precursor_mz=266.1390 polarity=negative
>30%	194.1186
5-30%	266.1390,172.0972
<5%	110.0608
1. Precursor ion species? [M-H]-
2. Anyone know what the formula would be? C14H21NO4
3. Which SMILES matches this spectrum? O=C(O)CCN(C(=O)C1CC=CC1)C1CCOCC1
4. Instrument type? Bruker timsTOF Pro 2
5. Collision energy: 20 eV
6. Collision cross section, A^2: 168.7
